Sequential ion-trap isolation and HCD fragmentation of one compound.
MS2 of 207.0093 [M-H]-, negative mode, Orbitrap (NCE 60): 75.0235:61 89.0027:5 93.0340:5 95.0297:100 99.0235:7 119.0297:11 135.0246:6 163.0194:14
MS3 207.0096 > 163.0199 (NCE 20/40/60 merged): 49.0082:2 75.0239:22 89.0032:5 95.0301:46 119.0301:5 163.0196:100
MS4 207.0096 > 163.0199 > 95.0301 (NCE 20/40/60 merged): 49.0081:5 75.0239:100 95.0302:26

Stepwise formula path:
C10H4FO4- -(CO2)-> C9H4FO2-
{"formula": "C10H5FO4", "smiles": "O=C(O)c1cc(=O)c2ccc(F)cc2o1"}
